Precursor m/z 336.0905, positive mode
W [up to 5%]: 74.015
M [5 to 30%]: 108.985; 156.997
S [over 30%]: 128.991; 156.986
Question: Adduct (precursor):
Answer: [M+H]+
Question: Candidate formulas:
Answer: C16H15ClFN3O2 (-1.4 ppm), C16H17NO5S (+1.4 ppm), C14H20ClFNO3P (-6.3 ppm), C14H11F6N3 (-7.4 ppm), C16H14FNO6 (+8.1 ppm); 79 CHNOPSFCl formulas within 10 ppm
Question: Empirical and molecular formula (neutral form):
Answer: C16H15ClFN3O2
Question: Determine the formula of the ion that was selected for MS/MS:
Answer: C16H16ClFN3O2+
Question: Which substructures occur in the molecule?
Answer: amide, benzene ring, pyrrolidine, aryl fluoride, aryl chloride
Question: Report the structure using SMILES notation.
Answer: O=C(c1ccc(Cl)c(F)c1)N1CCC(c2nc(C3CC3)no2)C1
Question: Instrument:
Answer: Bruker timsTOF Pro 2
Question: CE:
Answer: 60 eV
Question: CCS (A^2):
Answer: 175.4
